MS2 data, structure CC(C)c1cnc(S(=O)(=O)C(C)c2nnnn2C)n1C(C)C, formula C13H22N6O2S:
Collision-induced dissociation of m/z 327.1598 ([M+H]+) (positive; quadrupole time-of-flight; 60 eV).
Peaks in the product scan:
(95.0615,100) | (121.0769,93) | (83.0618,54) | (111.0927,47) | (99.0027,42) | (139.0331,36) | (120.0567,33) | (98.0066,30) | (71.9914,28) | (142.0205,24) | (81.0462,19) | (130.0327,16)
Collision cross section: 173.3
